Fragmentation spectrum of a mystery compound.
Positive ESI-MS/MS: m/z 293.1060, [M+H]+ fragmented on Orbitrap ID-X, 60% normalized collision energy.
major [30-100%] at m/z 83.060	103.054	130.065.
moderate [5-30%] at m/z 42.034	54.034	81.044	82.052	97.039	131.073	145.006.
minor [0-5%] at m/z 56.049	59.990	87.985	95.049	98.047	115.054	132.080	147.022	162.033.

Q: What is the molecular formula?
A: C13H16N4O2S
Q: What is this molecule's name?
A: N-[(1R,2R)-1-amino-2,3-dihydro-1H-inden-2-yl]-1-methyl-1H-imidazole-4-sulfonamide
Q: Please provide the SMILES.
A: Cn1cnc(S(=O)(=O)NC2Cc3ccccc3C2N)c1
